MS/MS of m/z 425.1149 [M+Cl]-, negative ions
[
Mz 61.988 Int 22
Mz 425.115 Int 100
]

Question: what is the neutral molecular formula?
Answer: C19H23ClN4O3
Question: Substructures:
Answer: amide; benzene ring; piperidine; aryl chloride
Question: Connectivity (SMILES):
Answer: C1(C(=O)N(C)CC(=O)NC2CC2)CCN(c2noc3ccc(Cl)cc23)CC1
Question: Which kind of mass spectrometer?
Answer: Orbitrap ID-X
Question: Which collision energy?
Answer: NCE 15
